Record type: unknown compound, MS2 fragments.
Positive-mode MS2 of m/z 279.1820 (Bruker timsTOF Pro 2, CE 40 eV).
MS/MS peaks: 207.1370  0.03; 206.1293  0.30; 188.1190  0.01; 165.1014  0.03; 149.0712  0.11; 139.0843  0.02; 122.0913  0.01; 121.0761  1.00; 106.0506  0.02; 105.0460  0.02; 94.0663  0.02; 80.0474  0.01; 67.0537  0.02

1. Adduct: [M+H]+
2. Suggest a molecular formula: C14H22N4O2
3. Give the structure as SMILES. CN(C)C(=O)C(C)(C)NC(=O)c1cc(N(C)C)ccn1
